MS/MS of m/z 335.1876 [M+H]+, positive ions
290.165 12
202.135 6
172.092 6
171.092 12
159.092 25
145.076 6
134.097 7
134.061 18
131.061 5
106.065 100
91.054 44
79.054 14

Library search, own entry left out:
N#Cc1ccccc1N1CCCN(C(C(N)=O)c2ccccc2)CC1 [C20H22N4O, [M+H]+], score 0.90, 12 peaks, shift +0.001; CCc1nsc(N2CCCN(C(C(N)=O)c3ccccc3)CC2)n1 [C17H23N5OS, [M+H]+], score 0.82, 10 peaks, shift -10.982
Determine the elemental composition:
C20H22N4O
Report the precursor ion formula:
C20H23N4O+
Which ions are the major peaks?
290.165 C19H20N3+; 171.092 C11H11N2+; 159.092 C10H11N2+; 134.097 C9H12N+; 134.061 C8H8NO+; 106.065 C7H8N+; 91.054 C7H7+; 79.054 C6H7+
So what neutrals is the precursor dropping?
CH3NO (formamide (or NH3 + CO)) to 290.165
Substructure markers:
91.054 = benzyl/tropylium
Deduced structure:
c1cc(C#N)ccc1N1CCCN(C(C(N)=O)c2ccccc2)CC1
Instrument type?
Bruker timsTOF Pro 2
CE:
40 eV
CCS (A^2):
182.8
